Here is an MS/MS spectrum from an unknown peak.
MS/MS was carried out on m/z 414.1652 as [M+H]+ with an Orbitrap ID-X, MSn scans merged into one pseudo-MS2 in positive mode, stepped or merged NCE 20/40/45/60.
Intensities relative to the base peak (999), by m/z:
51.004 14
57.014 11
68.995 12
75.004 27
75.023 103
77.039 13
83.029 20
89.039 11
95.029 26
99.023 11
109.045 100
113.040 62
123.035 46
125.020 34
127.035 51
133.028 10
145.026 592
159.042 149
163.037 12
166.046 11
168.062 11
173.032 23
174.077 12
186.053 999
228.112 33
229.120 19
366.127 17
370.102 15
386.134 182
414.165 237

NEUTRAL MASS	413.1576
PRECURSOR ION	C20H19F3N7+
NEUTRAL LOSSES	C2H4 (ethylene) to 386.134
FORMULA	C20H18F3N7
GROUPS	benzene ring, pyrazole, pyrimidine, trifluoromethyl
SMILES	Cn1ncc(-c2nn(C)c3ncnc(N4CCC4)c23)c1-c1ccc(C(F)(F)F)cc1
